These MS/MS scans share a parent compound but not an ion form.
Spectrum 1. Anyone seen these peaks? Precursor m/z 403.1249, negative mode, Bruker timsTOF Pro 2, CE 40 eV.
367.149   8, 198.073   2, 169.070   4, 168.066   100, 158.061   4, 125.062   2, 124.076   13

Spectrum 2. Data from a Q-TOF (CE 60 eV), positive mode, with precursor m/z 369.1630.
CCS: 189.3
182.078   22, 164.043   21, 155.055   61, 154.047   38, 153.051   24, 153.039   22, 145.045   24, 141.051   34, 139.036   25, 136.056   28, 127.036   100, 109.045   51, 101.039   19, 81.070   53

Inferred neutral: 368.1555 from 403.1249 as [M+Cl]-; 368.1557 from 369.1630 as [M+H]+
- Elemental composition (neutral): C18H22F2N2O4
- MS2 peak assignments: from the [M+H]+ precursor, 155.055 C8H7F2N+, 154.047 C8H6F2N+, 127.036 C7H5F2+, 109.045 C7H6F+, 81.070 C6H9+
- Give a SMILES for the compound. O=C(O)C1CCC(NC(=O)N2CCOC(c3ccc(F)c(F)c3)C2)CC1
